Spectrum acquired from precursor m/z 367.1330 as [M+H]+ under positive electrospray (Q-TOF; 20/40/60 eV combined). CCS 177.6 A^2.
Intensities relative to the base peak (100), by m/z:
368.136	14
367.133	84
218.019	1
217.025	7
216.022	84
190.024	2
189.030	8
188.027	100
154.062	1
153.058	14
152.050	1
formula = C20H19ClN4O
smiles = C1CN(C(=O)c2cc(-c3ccccn3)ccc2Cl)CCC1c1ccn[nH]1
